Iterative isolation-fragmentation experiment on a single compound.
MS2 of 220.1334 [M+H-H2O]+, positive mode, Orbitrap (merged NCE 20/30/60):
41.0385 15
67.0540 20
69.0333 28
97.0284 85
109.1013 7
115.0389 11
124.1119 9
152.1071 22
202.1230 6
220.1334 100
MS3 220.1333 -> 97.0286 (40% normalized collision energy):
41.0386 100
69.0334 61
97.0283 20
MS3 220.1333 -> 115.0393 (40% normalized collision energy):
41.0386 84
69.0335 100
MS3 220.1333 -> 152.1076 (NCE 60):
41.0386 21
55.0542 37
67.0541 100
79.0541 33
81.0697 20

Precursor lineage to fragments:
C13H18NO2+ -(C8H13N)-> C5H5O2+
C13H18NO2+ -(C4H4O)-> C9H14NO+
Formula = C13H19NO3
Smiles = C12CCCCC1CN(C(=O)C1(C(=O)O)CC1)C2
